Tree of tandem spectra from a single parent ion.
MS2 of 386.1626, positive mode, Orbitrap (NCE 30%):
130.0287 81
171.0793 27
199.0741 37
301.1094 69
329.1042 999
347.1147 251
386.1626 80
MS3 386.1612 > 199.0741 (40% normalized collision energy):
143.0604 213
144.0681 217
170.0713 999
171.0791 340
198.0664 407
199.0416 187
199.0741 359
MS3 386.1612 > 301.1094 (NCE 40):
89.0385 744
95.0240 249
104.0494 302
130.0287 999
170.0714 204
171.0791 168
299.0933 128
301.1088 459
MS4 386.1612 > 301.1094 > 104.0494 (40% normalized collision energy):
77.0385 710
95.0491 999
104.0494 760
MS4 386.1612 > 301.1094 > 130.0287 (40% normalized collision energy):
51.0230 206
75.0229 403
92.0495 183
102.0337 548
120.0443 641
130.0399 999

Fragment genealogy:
C22H20N5O2+ -(C11H11N2O)-> C11H9N3O+
C22H20N5O2+ -(C4H7NO)-> C18H13N4O+ -(C11H7N3O)-> C7H6N+
C22H20N5O2+ -(C4H7NO)-> C18H13N4O+ -(C10H9N3)-> C8H4NO+
Which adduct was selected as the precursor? [M+H]+. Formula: C22H19N5O2. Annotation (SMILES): Cc1ccc(C(=O)NC2CC2)cc1-n1ncc(C(=O)c2cccc(C#N)c2)c1N. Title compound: Acumapimod.
